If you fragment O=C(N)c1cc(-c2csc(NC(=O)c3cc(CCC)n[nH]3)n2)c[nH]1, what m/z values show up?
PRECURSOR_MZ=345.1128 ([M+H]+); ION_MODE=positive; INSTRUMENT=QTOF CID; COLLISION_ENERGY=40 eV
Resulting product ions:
strong, 30-100%: [137.072 [C7H9N2O+]]
medium, 5-30%: [192.023 [C8H6N3OS+],310.076 [C15H12N5OS+],328.087 [C15H14N5O2S+]]
weak, 0-5%: [164.028 [C7H6N3S+]]
CCS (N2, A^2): 188.7
